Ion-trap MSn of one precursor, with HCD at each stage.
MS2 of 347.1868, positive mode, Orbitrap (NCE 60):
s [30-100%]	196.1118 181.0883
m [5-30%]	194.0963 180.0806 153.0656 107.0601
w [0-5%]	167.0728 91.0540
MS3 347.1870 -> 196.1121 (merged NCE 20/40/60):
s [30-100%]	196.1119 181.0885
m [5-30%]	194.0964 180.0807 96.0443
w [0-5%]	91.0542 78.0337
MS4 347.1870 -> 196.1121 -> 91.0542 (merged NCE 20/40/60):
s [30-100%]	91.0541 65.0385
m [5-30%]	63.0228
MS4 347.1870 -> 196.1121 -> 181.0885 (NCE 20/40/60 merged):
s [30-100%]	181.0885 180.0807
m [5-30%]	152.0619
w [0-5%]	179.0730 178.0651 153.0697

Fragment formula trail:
C21H23N4O+ -(C7H9N3O)-> C14H14N+ -(C7H7N)-> C7H7+
C21H23N4O+ -(C7H9N3O)-> C14H14N+ -(CH3)-> C13H11N+
Adduct	[M+H]+
Formula	C21H22N4O
Smiles	Cc1ccc(CC(NC(=O)c2n[nH]c3c2CCC3)c2ccccn2)cc1
